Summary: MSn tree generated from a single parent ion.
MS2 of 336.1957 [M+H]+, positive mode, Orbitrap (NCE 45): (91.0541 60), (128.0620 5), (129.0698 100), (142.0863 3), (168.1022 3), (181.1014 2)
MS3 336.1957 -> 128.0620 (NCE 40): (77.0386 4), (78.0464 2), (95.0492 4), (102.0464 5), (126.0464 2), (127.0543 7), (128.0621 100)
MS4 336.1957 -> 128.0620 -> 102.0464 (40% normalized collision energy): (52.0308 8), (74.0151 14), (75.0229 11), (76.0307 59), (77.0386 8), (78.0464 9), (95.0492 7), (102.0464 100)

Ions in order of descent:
C22H26NO2+ -(C12H18NO2)-> C10H8+ -(C2H2)-> C8H6+
Question: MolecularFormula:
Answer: C22H25NO2
Question: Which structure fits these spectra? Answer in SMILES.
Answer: O=C(O)C1CCCN(CCC=C(c2ccccc2)c2ccccc2)C1
